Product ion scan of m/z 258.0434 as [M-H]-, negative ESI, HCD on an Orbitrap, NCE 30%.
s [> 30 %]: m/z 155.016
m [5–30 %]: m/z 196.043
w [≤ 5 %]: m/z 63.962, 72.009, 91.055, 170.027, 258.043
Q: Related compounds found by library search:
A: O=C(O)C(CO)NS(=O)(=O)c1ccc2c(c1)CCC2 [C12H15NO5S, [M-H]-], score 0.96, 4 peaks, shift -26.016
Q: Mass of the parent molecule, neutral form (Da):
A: 259.0514
Q: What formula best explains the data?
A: C10H13NO5S
Q: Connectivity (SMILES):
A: Cc1cccc(S(=O)(=O)NC(CO)C(=O)O)c1
